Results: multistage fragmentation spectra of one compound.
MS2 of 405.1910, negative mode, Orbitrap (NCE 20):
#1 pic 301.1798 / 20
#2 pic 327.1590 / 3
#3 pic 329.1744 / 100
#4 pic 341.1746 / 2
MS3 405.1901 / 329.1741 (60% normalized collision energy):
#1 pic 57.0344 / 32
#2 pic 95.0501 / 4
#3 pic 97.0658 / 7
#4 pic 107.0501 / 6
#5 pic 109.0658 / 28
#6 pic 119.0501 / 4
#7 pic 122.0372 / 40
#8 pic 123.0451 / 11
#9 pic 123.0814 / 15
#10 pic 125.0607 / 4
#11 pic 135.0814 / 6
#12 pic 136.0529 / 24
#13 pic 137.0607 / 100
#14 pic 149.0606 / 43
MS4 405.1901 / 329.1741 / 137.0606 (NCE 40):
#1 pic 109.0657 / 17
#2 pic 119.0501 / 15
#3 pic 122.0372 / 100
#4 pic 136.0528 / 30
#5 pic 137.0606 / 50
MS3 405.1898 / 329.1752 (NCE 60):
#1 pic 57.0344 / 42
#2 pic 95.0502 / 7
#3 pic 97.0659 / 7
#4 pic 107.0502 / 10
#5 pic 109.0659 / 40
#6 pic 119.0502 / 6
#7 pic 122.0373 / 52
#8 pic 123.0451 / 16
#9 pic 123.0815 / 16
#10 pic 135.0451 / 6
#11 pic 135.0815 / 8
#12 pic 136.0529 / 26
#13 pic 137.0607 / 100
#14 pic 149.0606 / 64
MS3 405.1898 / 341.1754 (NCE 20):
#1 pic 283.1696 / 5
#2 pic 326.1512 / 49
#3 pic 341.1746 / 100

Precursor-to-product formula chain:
C22H29O7-, minus C2H4O3 gives C20H25O4-, minus C12H16O2 gives C8H9O2-
C22H29O7-, minus CH4O3 gives C21H25O4-
ADDUCT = [M+HCOO]-
FORMULA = C21H28O5
NAME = cortisone
SMILES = CC12CCC(=O)C=C1CCC1C2C(=O)CC2(C)C1CCC2(O)C(=O)CO
REPORTED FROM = Homo sapiens
